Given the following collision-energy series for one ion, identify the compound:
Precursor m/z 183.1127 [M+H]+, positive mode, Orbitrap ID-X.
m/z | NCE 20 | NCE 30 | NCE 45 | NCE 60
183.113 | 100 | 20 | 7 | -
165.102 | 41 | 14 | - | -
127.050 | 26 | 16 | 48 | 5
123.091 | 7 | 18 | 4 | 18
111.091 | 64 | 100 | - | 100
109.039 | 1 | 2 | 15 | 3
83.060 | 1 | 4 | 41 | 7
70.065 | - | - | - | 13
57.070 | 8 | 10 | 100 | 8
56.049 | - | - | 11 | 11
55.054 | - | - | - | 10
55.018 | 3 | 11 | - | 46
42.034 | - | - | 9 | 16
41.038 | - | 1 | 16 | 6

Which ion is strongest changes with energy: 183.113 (C9H15N2O2+) at the low end, 111.091 (C6H11N2+) at the high end.
1. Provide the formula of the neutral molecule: C9H14N2O2
2. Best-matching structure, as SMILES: C(Cn1nc(C)c(C)c1C)C(=O)O
